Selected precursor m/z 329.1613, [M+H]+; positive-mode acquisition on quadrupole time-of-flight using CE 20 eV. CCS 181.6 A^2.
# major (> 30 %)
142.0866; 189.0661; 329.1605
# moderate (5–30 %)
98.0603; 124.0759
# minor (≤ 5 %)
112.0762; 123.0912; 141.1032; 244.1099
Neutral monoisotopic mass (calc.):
328.1535
Which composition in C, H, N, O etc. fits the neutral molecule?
C17H20N4O3
MS2 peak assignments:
189.0661 C10H9N2O2+, 141.1032 C7H13N2O+, 124.0759 C7H10NO+, 98.0603 C5H8NO+
Annotated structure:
CCn1c(=O)[nH]c2ccc(C(=O)N3CC(N4CCCC4=O)C3)cc21
Molecule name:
1-ethyl-6-[3-(2-oxopyrrolidin-1-yl)azetidine-1-carbonyl]-2,3-dihydro-1H-1,3-benzodiazol-2-one
